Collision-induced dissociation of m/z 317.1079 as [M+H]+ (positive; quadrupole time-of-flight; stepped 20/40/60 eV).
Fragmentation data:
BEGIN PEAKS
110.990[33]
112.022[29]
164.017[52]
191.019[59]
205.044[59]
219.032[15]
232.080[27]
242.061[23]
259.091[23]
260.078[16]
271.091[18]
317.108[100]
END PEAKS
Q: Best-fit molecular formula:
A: C15H16N4O2S
Q: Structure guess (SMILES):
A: CCC1(Cn2cc(-c3csc(-c4ccoc4)n3)nn2)COC1
